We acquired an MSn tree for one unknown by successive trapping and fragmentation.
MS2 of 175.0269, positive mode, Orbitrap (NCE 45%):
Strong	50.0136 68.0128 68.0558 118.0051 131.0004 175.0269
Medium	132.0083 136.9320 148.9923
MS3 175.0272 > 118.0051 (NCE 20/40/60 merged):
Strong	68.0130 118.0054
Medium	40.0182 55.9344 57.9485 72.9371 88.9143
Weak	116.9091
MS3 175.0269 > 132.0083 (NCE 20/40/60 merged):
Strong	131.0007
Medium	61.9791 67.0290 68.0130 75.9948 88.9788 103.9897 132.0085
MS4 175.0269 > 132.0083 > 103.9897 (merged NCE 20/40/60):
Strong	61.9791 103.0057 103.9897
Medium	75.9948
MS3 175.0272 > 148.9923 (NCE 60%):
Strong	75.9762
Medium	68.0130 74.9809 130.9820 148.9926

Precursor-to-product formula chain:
C6H8ClN2O2+ -(C2H3NO)-> C4H5ClNO+
C6H8ClN2O2+ -(C2H3O)-> C4H5ClN2O+ -(CH2N)-> C3H3ClNO+
Anyone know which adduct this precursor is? [M+H]+. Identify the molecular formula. C6H7ClN2O2. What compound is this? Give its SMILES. COc1cc(Cl)nnc1OC. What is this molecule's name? 6-CHLORO-3,4-DIMETHOXYPYRIDAZINE.
